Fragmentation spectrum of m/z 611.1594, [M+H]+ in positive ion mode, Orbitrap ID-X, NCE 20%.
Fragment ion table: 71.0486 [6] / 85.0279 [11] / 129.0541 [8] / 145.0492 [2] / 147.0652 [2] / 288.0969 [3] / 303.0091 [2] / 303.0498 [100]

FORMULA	C27H30O16
FRAGMENTS	303.0498 C15H11O7+, 129.0541 C6H9O3+, 85.0279 C4H5O2+
CLASS	Flavonoids / Flavonoid glycosides
SMILES	CC1OC(OCC2OC(Oc3c(-c4ccc(O)c(O)c4)oc4cc(O)cc(O)c4c3=O)C(O)C(O)C2O)C(O)C(O)C1O
NAME	RUTIN
REPORTED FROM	Hypericum perforatum, Styphnolobium japonicum, among others
